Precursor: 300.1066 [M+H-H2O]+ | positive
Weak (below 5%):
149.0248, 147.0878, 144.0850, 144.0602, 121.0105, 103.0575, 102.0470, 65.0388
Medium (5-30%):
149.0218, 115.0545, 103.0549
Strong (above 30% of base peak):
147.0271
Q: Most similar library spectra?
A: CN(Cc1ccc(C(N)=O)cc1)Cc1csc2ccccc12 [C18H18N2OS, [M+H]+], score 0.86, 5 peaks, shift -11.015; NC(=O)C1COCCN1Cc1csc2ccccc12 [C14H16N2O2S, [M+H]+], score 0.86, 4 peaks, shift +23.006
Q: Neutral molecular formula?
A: C17H19NO3S
Q: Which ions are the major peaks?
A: 147.0271 C9H7S+
Q: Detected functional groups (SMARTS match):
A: carboxylic acid; amide; benzene ring; thiophene
Q: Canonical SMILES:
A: CN(Cc1csc2ccccc12)C(=O)C1CCC(C(=O)O)C1
Q: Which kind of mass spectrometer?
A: Bruker timsTOF Pro 2
Q: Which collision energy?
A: 60 eV
Q: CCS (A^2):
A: 167.0
